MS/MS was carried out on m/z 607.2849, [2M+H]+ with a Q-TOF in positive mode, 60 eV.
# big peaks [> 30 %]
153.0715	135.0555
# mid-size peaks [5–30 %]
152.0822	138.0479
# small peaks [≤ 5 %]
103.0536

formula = C16H18FN3O2
rdbe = 9
smiles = COc1ccc(F)cc1C(C)NC(=O)c1cc2n(n1)CCC2
